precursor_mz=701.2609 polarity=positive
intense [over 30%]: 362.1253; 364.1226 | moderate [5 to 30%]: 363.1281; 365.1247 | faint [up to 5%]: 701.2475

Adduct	[2M+Na]+
Formula	C16H22ClN3O3
Instrument	Bruker timsTOF Pro 2
Collision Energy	20 eV
Ccs	255.0
